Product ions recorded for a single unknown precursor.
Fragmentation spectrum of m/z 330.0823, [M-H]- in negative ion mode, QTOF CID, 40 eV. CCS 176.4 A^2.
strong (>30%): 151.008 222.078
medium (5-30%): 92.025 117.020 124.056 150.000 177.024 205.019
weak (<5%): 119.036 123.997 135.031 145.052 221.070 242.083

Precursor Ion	C15H13FN5OS-
Formula	C15H14FN5OS
Groups	amide, thioether, benzene ring, imidazole, pyrimidine, aryl fluoride
Smiles	Cc1ccc(NC(=O)C(C)Sc2ncnc3[nH]cnc23)c(F)c1
